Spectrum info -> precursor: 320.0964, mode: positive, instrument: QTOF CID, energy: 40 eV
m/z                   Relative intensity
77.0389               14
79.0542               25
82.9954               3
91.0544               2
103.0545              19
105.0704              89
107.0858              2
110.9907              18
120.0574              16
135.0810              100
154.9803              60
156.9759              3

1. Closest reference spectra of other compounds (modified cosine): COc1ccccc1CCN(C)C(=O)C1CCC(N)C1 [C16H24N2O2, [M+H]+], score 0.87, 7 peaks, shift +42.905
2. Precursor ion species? [M+H]+
3. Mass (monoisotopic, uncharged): 319.0878
4. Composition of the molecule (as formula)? C16H17NO4S
5. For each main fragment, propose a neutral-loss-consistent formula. 154.9803 C6H3O3S+, 135.0810 C9H11O+, 105.0704 C8H9+
6. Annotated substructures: carboxylic acid, amide, methoxy, benzene ring, thiophene
7. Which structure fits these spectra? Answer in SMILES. COc1ccccc1CCN(C)C(=O)c1ccc(C(=O)O)s1
